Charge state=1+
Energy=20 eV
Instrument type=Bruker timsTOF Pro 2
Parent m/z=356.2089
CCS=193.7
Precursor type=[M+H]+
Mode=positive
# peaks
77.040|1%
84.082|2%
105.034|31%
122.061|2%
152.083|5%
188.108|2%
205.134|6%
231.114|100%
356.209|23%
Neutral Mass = 355.2008
Formula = C19H25N5O2
Fragments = 231.114 C13H15N2O2+, 205.134 C12H17N2O+, 105.034 C7H5O+
Groups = amide; urea; benzene ring; piperidine; pyrazole
Smiles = CC(C)n1cc(NC(=O)N2CCC(NC(=O)c3ccccc3)CC2)cn1
Name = 4-benzamido-N-[1-(propan-2-yl)-1H-pyrazol-4-yl]piperidine-1-carboxamide
